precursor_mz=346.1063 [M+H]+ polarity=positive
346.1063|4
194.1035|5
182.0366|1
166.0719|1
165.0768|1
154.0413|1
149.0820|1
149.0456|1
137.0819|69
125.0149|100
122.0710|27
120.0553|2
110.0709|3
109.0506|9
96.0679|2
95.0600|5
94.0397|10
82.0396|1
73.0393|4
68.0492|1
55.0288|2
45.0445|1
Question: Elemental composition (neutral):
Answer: C16H16ClN5O2
Question: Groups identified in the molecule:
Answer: amide; benzene ring; pyrazole; aryl chloride
Question: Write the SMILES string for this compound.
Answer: CCn1cc(-c2noc(CNC(=O)Cc3ccccc3Cl)n2)cn1
Question: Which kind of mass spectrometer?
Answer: Orbitrap ID-X
Question: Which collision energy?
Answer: NCE 45%
